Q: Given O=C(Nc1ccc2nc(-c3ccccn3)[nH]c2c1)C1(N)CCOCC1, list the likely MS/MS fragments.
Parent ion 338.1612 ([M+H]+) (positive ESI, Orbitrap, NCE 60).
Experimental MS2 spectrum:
176.131,100 / 237.077,50 = C13H9N4O+ / 147.092,43 / 291.124,30 = C17H15N4O+ / 106.065,27 / 175.123,21 / 174.115,21 / 293.139,20 = C17H17N4O+
